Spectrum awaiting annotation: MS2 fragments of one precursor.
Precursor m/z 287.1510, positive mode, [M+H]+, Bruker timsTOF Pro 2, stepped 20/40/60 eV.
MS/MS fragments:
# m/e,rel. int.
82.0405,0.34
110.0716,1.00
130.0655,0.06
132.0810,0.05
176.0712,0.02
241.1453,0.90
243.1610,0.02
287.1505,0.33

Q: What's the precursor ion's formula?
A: C15H19N4O2+
Q: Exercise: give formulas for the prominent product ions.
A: 241.1453 C14H17N4+, 110.0716 C5H8N3+, 82.0405 C3H4N3+
Q: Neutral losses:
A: CH2O2 (formic acid (or H2O + CO)) to 241.1453
Q: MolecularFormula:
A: C15H18N4O2
Q: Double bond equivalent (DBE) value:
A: 9
Q: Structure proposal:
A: CCn1cc(CN2CCc3ccccc3C2C(=O)O)nn1
